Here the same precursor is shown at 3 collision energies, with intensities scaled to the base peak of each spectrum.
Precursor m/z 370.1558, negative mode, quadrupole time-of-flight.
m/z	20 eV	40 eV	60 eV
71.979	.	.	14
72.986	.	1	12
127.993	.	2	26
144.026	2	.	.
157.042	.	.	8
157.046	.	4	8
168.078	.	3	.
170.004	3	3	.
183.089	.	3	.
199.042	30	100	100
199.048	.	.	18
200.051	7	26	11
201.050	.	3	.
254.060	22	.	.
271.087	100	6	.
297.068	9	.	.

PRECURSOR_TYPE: [M-H]-. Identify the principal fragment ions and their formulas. 271.087 C10H15N4O3S-, 254.060 C10H12N3O3S-, 127.993 C3H2N3OS-. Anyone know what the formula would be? C15H25N5O4S. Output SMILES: CC(Sc1n[nH]c(=O)n1CC1CCCO1)C(=O)NC(=O)NC(C)(C)C.
